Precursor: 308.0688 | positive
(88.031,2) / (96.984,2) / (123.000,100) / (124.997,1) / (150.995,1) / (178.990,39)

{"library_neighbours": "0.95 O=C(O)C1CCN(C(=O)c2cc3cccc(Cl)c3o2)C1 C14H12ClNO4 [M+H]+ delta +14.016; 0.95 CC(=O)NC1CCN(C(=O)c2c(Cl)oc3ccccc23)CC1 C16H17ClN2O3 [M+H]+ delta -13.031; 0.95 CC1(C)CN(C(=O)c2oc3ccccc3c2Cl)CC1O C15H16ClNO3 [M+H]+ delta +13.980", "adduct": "[M+H]+", "neutral_mass": "307.0611", "candidate_formulas": "C15H14ClNO4 (+1.3 ppm), C16H15ClFNS (+5.7 ppm), C16H12F3NS (-8.9 ppm), C10H11F6NO3 (-9.1 ppm), C13H13ClF3NO2 (+9.2 ppm); 64 CHNOPSFCl formulas within 10 ppm", "formula": "C15H14ClNO4", "fragments": "178.990 C9H4ClO2+; 123.000 C7H4Cl+", "smiles": "c1(C(=O)N2CCCC(C(=O)O)C2)cc2cc(Cl)ccc2o1", "instrument": "Bruker timsTOF Pro 2", "collision_energy": "60 eV", "ccs": "168.4"}
